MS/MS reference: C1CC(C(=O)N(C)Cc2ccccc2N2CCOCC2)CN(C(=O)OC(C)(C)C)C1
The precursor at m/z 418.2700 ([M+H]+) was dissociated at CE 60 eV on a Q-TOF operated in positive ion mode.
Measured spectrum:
mz,intensity
176.1076,100
148.1127,59
146.0970,65
133.0886,12
132.0807,12
131.0733,16
120.0811,21
118.0656,40
Collision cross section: 199.2
